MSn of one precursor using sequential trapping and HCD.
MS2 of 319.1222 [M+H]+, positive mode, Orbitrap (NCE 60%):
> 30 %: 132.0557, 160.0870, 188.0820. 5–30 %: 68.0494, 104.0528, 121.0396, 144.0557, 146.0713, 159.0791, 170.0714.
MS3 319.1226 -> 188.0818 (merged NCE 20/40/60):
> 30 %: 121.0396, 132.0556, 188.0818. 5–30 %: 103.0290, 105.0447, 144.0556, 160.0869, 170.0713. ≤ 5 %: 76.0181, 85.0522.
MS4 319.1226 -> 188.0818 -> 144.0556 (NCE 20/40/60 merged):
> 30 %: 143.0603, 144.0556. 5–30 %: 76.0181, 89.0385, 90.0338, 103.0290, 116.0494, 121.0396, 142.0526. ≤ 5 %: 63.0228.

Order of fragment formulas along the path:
C15H19N4O2S+ -(C5H9NOS)-> C10H10N3O+ -(C2H4O)-> C8H6N3+
Q: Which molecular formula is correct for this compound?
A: C15H18N4O2S
Q: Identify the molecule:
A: 6-[2-(Thiomorpholine-4-carbonyl)morpholin-4-yl]pyridine-2-carbonitrile
Q: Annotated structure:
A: C1C(C(=O)N2CCSCC2)OCCN1c1cccc(C#N)n1
